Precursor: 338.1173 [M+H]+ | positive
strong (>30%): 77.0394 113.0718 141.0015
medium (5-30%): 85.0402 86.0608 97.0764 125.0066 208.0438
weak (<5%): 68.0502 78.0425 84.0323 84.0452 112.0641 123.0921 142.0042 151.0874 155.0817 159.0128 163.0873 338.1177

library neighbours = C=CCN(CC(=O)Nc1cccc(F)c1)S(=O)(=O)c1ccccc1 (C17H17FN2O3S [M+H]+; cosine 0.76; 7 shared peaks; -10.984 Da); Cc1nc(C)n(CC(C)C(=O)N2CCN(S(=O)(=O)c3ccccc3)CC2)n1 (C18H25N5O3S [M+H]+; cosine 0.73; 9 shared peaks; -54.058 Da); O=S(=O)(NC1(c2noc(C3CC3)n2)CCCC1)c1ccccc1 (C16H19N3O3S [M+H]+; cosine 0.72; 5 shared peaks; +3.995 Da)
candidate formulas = C15H19N3O4S (+1.2 ppm), C16H20NO5P (+6.3 ppm), C13H18F3N3O2S (+8.4 ppm); 67 CHNOPSFCl formulas within 10 ppm
formula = C15H19N3O4S
smiles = CCn1cc(OC2CN(S(=O)(=O)c3ccccc3)CC2O)cn1
instrument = Bruker timsTOF Pro 2
collision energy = 40 eV
ccs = 173.7
